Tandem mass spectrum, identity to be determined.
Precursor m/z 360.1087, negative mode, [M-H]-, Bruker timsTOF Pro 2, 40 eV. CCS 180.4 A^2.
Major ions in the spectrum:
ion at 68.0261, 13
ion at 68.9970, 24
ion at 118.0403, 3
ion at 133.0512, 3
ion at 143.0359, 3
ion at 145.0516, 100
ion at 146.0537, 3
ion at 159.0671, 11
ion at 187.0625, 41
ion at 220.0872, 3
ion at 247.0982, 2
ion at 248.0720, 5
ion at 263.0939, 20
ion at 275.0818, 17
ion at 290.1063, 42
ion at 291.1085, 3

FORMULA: C17H14F3N5O
SMILES: CC(NC(=O)c1ccc(-n2cncn2)nc1)(c1ccccc1)C(F)(F)F
NAME: 6-(1H-1,2,4-triazol-1-yl)-N-(1,1,1-trifluoro-2-phenylpropan-2-yl)pyridine-3-carboxamide
